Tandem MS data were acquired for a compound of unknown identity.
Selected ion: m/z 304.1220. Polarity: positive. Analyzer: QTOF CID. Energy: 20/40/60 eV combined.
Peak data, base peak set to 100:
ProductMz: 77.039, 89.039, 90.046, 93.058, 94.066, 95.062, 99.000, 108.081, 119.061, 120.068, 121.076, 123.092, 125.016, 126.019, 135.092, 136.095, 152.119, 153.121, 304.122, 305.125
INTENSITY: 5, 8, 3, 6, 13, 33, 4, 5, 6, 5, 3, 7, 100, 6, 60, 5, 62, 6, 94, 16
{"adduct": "[M+H]+", "formula": "C16H18ClN3O", "groups": "amide; benzene ring; pyrazole; aryl chloride", "name": "2-(4-chlorophenyl)-1-{3-[(1-methyl-1H-pyrazol-4-yl)methyl]azetidin-1-yl}ethan-1-one", "smiles": "n1(C)cc(CC2CN(C(=O)Cc3ccc(Cl)cc3)C2)cn1"}
